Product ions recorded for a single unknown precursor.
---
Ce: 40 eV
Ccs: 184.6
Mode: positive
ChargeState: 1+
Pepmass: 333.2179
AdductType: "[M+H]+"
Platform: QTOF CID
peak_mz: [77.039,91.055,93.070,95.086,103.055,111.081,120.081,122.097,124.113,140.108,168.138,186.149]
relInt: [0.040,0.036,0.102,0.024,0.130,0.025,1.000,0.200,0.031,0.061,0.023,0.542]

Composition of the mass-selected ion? C19H29N2O3+. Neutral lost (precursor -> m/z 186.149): C9H9NO. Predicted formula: C19H28N2O3. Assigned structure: CCOC1CC(O)C12CCN(C(=O)C(N)Cc1ccccc1)CC2.
